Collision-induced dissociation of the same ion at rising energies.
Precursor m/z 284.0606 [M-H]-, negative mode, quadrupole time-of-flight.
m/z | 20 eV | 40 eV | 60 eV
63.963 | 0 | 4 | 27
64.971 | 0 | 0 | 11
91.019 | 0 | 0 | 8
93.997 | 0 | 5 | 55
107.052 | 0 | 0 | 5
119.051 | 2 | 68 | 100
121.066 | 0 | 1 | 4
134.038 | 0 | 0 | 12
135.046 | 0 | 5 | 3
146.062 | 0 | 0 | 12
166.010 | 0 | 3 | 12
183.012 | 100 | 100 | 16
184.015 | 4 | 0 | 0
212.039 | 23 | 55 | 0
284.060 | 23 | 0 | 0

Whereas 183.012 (C8H7O3S-) is the most intense fragment under gentle conditions, 119.051 (C8H7O-) prevails under harsh ones.
Formula: C12H15NO5S
Smiles: CC(C(=O)O)N(C)S(=O)(=O)c1ccc2c(c1)CCO2
